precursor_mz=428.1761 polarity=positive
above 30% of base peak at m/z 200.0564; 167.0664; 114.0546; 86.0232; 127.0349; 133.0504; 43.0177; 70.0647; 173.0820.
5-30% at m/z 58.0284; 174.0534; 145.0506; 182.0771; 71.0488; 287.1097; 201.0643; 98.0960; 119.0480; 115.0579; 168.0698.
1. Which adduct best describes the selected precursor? [M]+
2. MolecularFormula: C21H22F2N6O2
3. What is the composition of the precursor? C21H22F2N6O2+
4. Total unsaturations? 13
5. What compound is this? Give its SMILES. O=C(Nc1cnn2ccc(N3CCCC3c3cc(F)ccc3F)nc12)N1CCC(O)C1
6. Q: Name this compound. Larotrectinib
7. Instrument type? Orbitrap ID-X
8. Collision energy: NCE 60
